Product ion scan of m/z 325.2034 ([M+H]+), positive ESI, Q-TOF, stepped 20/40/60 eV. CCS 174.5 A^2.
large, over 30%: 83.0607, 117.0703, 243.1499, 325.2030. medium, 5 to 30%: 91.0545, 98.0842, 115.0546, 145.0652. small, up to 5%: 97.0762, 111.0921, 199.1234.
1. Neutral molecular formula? C19H24N4O
2. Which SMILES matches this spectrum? CN1CCN(C(=O)C2(c3ccccc3)CC2)CC1c1nccn1C
